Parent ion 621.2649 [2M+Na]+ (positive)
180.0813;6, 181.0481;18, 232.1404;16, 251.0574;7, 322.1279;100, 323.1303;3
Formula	C15H17N5O2
Fragments	322.1279 C15H17N5NaO2+; 181.0481 C8H6N4Na+
Smiles	CC1CN(C)CC(c2nc(-c3nccc4[nH]ccc34)no2)O1
Instrument	Bruker timsTOF Pro 2
Collision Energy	60 eV
Ccs	241.1
